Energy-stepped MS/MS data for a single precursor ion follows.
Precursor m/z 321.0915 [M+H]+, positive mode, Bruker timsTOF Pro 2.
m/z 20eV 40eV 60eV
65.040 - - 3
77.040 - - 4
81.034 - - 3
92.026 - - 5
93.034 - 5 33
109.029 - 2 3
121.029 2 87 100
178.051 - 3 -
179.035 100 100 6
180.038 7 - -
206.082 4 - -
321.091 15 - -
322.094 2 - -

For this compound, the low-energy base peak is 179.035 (C9H7O4+) and the high-energy base peak is 121.029 (C7H5O2+).
FORMULA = C15H16N2O4S
SMILES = CCN(C(=O)c1ccc(OCC(=O)O)cc1)c1nc(C)cs1
